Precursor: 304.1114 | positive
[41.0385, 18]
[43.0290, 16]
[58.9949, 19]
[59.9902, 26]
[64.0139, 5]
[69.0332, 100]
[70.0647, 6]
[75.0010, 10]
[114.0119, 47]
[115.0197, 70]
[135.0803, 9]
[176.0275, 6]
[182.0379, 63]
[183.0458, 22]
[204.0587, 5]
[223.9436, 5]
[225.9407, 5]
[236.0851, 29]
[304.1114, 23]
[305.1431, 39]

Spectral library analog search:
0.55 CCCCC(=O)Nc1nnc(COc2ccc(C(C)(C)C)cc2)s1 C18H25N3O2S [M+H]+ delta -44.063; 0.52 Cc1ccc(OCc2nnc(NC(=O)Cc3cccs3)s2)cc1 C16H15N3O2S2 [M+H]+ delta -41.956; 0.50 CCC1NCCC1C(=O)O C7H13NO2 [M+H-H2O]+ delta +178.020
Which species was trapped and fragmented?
[M+H-H2O]+
Best-fit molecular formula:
C15H19N3O3S
Peak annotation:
182.0379 C7H8N3OS+; 115.0197 C3H5N3S+; 69.0332 C4H5O+
Top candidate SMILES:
C1CC1C(=O)NC(=S)NNC(=O)COc1c(C)cccc1C
Instrument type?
Orbitrap ID-X, MSn scans merged into one pseudo-MS2
CE:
NCE 20/30/40/60 merged
